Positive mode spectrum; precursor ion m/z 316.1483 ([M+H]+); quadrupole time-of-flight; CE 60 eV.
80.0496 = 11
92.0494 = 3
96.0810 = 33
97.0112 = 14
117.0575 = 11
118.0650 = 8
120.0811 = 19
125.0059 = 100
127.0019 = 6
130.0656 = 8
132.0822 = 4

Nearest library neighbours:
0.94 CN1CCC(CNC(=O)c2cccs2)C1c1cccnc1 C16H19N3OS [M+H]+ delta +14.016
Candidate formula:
C17H21N3OS
Deduced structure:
Cc1ccc(C(=O)NCC2CCN(C)C2c2cccnc2)s1
